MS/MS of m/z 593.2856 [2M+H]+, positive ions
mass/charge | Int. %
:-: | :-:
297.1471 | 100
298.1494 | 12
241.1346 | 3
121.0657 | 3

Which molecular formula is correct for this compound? C15H16N6O. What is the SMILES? COc1ccccc1CN(c1ccc2nnnn2n1)C1CC1. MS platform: Bruker timsTOF Pro 2. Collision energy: 20 eV. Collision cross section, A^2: 261.0.
